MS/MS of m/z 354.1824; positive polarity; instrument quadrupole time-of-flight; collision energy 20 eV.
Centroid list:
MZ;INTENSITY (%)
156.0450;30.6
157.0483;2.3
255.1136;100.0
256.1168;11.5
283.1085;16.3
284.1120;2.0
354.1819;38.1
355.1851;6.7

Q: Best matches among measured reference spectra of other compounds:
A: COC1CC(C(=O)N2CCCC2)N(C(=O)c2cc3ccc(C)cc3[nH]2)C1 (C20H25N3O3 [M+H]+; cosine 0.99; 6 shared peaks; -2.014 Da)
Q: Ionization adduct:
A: [M+H]+
Q: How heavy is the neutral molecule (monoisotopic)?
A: 353.1739
Q: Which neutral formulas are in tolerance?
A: C17H30ClF2NS (-1.2 ppm), C11H25FN7O3P (+3.0 ppm), C20H23N3O3 (+3.3 ppm), C12H28ClN7OS (-3.8 ppm), C13H20FN9O2 (+7.7 ppm); 44 CHNOPSFCl formulas within 10 ppm
Q: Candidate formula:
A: C20H23N3O3
Q: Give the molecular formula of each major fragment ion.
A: 283.1085 C16H15N2O3+; 255.1136 C15H15N2O2+; 156.0450 C10H6NO+
Q: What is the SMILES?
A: COC1CC(C(=O)N2CCCC2)N(C(=O)c2cccc3ccncc23)C1
